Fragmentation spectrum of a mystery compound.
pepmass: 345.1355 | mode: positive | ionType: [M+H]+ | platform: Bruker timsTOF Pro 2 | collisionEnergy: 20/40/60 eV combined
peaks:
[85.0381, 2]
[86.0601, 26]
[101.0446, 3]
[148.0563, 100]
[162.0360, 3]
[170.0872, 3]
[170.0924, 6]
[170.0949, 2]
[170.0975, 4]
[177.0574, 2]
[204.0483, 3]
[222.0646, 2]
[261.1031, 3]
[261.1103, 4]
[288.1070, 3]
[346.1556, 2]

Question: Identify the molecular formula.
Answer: C17H17FN4O3
Question: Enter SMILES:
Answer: Cc1nnc(C2COCCN2C(=O)Cc2c[nH]c3ccc(F)cc23)o1
